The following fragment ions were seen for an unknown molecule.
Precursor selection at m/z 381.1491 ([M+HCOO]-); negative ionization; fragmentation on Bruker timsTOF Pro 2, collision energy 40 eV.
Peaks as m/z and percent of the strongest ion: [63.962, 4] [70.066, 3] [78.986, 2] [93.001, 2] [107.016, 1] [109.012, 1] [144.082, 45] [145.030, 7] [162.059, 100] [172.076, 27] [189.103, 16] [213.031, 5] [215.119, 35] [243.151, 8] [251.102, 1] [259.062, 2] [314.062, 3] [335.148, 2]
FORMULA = C17H24N2O3S
GROUPS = urea; benzene ring
SMILES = CC1C(C)S(=O)(=O)CCN1C(=O)NCc1ccc2c(c1)CCC2
